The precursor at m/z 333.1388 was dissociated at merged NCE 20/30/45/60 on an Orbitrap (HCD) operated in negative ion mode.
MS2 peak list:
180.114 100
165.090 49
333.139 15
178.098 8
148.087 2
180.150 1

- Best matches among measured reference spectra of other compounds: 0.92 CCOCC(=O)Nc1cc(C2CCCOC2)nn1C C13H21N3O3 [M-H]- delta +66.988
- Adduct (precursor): [M-H]-
- Candidate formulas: C16H22N4O2S (-0.8 ppm), C13H26ClF3N2S (+1.0 ppm), C8H24ClFN8OS (-1.7 ppm), C9H19FN10OS (+3.8 ppm), C8H21ClF2N8O2 (+5.0 ppm); 27 CHNOPSFCl formulas within 5 ppm
- Assigned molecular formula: C16H22N4O2S
- Assign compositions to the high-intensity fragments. 180.114 C9H14N3O-, 178.098 C9H12N3O-, 165.090 C8H11N3O-
- SMILES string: c1(C2CCCOC2)cc(NC(=O)NC(C)c2cccs2)n(C)n1
